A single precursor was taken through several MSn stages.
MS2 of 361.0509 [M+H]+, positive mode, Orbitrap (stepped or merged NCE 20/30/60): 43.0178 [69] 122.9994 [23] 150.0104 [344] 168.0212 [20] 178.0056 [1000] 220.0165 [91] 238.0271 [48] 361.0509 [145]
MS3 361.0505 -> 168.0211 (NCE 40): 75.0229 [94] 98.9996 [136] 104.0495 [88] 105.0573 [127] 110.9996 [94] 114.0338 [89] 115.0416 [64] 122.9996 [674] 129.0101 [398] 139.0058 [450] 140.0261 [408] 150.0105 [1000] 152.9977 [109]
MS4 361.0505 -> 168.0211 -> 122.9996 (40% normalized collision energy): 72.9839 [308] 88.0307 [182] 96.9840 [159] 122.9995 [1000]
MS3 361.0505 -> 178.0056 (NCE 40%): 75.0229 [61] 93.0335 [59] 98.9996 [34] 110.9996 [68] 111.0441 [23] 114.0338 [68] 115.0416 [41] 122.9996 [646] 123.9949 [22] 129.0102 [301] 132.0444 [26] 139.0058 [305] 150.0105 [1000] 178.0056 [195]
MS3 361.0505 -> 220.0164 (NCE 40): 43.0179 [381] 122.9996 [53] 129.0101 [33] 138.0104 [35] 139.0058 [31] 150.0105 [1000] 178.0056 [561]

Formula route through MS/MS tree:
C18H15Cl2N2O2+ -(C10H8ClNO)-> C8H7ClNO+ -(CH3NO)-> C7H4Cl+
C18H15Cl2N2O2+ -(C9H10ClNO)-> C9H5ClNO+
C18H15Cl2N2O2+ -(C7H8ClN)-> C11H7ClNO2+
1. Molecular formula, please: C18H14Cl2N2O2
2. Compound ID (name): TGR5 Receptor Agonist
3. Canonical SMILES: Cc1onc(-c2ccccc2Cl)c1C(=O)N(C)c1ccc(Cl)cc1
